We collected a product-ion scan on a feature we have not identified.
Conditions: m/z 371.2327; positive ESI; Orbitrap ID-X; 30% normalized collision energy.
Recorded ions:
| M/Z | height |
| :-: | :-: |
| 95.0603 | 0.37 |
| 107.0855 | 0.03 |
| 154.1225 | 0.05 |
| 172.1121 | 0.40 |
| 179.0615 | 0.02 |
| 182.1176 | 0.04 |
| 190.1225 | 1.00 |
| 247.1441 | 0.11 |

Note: [M+H]+ assumed; M = 371.2327 - 1.0073 = 370.2254 Da.
Candidates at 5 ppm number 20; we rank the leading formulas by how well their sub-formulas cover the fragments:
C15H27FN8O2 +3.6 ppm, 100%
C22H30N2O3 -0.6 ppm, 99%
C16H31N6O2P +2.2 ppm, 99%
Equal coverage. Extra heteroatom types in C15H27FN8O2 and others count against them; C22H30N2O3 stands (-0.6 ppm, RDBE 9).
Peak-by-peak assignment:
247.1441 C14H19N2O2+, loss of C8H12O
190.1225 C12H16NO+, loss of C10H15NO2
172.1121 C12H14N+, loss of C10H17NO3
154.1225 C9H16NO+, loss of C13H15NO2
95.0603 C5H7N2+, loss of C17H24O3
Which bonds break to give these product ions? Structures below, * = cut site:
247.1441 *NCC(=O)N1CCCC2(C1)OCc1ccccc12
190.1225 *N1CCCC2(C1)OCc1ccccc12
154.1225 *CNC(=O)CCC1CCCC1
The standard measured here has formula C22H30N2O3 and structure O=C(CCC1CCCC1)NCC(=O)N1CCCC2(C1)OCc1ccccc12.
